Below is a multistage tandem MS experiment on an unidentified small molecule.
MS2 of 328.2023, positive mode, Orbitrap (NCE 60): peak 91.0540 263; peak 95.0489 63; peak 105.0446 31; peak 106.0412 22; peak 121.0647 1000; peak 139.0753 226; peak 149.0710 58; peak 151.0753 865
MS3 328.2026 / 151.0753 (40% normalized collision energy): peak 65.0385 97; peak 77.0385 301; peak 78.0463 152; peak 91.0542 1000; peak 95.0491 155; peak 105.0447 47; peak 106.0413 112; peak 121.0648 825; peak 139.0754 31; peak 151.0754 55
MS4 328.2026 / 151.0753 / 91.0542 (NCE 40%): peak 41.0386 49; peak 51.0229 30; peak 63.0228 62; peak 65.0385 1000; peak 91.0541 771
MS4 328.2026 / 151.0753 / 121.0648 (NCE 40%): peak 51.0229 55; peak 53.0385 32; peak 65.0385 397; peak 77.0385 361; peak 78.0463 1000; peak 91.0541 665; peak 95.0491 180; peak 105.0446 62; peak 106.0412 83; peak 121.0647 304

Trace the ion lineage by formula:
C19H26N3O2+, minus C10H15N3 gives C9H11O2+, minus C2H4O2 gives C7H7+
C19H26N3O2+, minus C10H15N3 gives C9H11O2+, minus CH2O gives C8H9O+
What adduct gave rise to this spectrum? [M+H]+. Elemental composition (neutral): C19H25N3O2. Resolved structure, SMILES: COc1ccc(CN2CCN(Cc3ccncc3)CC2)c(OC)c1. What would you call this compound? 1-(2,4-dimethoxybenzyl)-4-(pyridin-4-ylmethyl)piperazine.
